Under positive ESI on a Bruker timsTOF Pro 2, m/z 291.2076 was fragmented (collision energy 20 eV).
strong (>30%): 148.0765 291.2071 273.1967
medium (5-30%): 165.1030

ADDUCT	[M+H]+
CANDIDATE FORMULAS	C15H31O3P (-2.6 ppm), C17H26N2O2 (+3.1 ppm), C12H24F2N6 (-9.4 ppm); 9 CHNOPSFCl formulas within 10 ppm
FORMULA	C17H26N2O2
FRAGMENTS	273.1967 C17H25N2O+; 165.1030 C9H13N2O+; 148.0765 C9H10NO+
SMILES	CN(C)c1ccc(C(=O)NCC(C)(O)C2CCCC2)cc1
NAME	N-(2-cyclopentyl-2-hydroxypropyl)-4-(dimethylamino)benzamide
